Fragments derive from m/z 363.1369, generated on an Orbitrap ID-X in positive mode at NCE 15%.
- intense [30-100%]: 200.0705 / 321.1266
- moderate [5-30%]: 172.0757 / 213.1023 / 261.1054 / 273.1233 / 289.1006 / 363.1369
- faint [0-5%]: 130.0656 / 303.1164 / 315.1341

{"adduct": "[M+H]+", "candidate_formulas": "C21H18F4O (+0.7 ppm), C18H22N2O4S (-1.1 ppm), C12H21F3N2O7 (-1.3 ppm), C18H19F5O2 (-2.5 ppm), C13H25F2O7P (-2.7 ppm); 55 CHNOPSFCl formulas within 5 ppm", "formula": "C18H22N2O4S", "fragments": "321.1266 C16H21N2O3S+, 273.1233 C15H17N2O3+, 261.1054 C14H17N2OS+, 200.0705 C12H10NO2+, 172.0757 C11H10NO+", "smiles": "COC(=O)C(CCSC)NC(=O)Cn1cc(C(C)=O)c2ccccc21"}
